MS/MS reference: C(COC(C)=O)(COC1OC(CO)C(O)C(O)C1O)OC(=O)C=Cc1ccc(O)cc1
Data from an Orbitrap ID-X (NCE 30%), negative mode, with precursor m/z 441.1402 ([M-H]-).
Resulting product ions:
59.0133 [15%]; 119.0496 [8%]; 145.0287 [96%]; 163.0392 [100%]; 261.0757 [3%]; 381.1184 [62%]; 399.1290 [10%]; 441.1398 [8%]
